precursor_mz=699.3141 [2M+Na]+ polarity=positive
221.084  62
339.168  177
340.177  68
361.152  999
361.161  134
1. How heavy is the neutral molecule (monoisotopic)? 338.1630
2. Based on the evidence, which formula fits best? C20H22N2O3
3. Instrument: Bruker timsTOF Pro 2
4. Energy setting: 40 eV
5. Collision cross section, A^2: 247.2
